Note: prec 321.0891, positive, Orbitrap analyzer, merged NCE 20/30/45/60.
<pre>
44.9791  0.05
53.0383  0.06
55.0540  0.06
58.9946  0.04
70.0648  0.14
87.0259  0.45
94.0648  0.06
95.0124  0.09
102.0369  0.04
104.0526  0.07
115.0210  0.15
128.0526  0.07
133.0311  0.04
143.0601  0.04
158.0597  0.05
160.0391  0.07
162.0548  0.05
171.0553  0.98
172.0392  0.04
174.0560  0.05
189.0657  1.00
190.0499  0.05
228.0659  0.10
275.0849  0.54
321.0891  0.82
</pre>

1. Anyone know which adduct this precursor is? [M+H]+
2. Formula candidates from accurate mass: C9H17N6O3PS (-0.7 ppm), C19H8N6 (+2.4 ppm), C12H18Cl2N4O2 (+3.6 ppm), C15H16N2O4S (-3.9 ppm), C13H10F2N6O2 (-4.7 ppm); 38 CHNOPSFCl formulas within 5 ppm
3. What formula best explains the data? C15H16N2O4S
4. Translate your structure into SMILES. CC1(C)SC(CN2C(=O)c3ccccc3C2=O)NC1C(=O)O
5. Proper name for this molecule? 2-[(1,3-dioxo-1,3-dihydro-2H-isoindol-2-yl)methyl]-5,5-dimethyl-1,3-thiazolidine-4-carboxylic acid
